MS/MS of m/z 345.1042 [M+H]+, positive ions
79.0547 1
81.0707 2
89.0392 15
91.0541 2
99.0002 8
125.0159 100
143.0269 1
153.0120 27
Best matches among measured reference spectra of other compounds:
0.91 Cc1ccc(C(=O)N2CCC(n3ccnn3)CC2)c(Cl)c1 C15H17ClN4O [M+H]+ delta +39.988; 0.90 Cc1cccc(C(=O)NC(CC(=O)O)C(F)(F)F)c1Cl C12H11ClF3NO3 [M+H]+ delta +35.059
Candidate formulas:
C11H22FN2O5PS (-0.5 ppm), C15H21ClN2O3S (+2.3 ppm), C10H22Cl2N6OS (+4.8 ppm), C13H20F3O5P (-9.1 ppm); 95 CHNOPSFCl formulas within 10 ppm
What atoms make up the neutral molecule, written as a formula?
C15H21ClN2O3S
Determine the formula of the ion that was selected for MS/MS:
C15H22ClN2O3S+
Any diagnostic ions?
125.0159 = chlorobenzyl
Structure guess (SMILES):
C(=O)(NCC1CCCC1NS(C)(=O)=O)c1cc(C)cc(Cl)c1
Which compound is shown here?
3-chloro-N-[(2-methanesulfonamidocyclopentyl)methyl]-5-methylbenzamide
Instrument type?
Bruker timsTOF Pro 2
Which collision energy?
60 eV
CCS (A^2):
180.1
